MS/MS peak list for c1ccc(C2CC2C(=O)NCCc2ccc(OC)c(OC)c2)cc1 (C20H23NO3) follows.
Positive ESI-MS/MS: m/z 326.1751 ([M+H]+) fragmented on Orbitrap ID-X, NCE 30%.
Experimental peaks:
strong (>30%): 145.0647 [C10H9O+] 165.0910 [C10H13O2+]
medium (5-30%): 117.0698 [C9H9+] 182.1177 [C10H16NO2+]
weak (<5%): 147.0664 150.0674 [C9H10O2+]
